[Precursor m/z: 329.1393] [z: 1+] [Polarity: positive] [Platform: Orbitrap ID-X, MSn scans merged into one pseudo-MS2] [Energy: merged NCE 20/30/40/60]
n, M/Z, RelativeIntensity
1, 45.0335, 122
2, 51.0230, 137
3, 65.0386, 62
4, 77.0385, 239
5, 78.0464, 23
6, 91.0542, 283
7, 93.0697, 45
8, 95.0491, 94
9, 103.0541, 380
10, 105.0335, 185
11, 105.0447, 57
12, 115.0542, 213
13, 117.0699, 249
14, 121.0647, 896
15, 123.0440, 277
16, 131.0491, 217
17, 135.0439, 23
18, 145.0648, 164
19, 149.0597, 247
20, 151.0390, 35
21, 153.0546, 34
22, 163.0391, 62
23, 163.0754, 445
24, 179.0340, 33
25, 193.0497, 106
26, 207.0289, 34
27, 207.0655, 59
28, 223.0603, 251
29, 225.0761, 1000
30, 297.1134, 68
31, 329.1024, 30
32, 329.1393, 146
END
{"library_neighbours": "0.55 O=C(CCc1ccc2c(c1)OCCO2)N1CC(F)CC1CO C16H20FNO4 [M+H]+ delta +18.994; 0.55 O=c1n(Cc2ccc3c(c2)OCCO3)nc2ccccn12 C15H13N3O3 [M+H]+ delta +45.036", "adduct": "[M+H-H2O]+", "candidate_formulas": "C14H25F3O4S (+0.1 ppm), C12H28ClN2O5P (+0.4 ppm), C19H22O6 (+2.7 ppm), C9H20F2N6O6 (+3.9 ppm), C11H26N2O8S (+4.6 ppm); 38 CHNOPSFCl formulas within 5 ppm", "formula": "C19H22O6", "rdbe": "9", "class": "Linear diarylheptanoids", "smiles": "O=C(CCc1ccc(O)c(O)c1)CCC(O)Cc1ccc(O)c(O)c1"}
